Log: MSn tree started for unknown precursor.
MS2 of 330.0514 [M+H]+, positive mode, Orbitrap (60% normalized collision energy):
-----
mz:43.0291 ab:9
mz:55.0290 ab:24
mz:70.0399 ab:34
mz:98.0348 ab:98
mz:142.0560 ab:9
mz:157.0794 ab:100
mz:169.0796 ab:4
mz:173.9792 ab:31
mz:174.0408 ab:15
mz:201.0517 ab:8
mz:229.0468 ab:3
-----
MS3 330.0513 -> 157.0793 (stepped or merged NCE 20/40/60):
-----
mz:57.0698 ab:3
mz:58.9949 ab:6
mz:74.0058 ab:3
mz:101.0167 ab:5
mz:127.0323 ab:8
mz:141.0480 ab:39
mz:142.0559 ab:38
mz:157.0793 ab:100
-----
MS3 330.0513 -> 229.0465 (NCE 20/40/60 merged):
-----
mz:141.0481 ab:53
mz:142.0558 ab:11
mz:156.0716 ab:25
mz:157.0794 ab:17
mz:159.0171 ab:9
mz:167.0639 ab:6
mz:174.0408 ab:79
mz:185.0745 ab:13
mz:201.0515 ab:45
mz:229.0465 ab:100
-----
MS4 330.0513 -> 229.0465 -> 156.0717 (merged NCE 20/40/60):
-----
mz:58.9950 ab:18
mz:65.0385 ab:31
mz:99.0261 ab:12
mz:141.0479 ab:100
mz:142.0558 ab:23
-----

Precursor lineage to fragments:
C11H16N5OS3+ -(C4H3N3OS2)-> C7H13N2S+
C11H16N5OS3+ -(C2H3N3S)-> C9H13N2OS2+ -(C2HOS)-> C7H12N2S+
Formula	C11H15N5OS3
Smiles	CC(C)(C)c1csc(NC(=O)CSc2nnc(N)s2)n1
Name	2-[(5-amino-1,3,4-thiadiazol-2-yl)sulfanyl]-N-(4-tert-butyl-1,3-thiazol-2-yl)acetamide
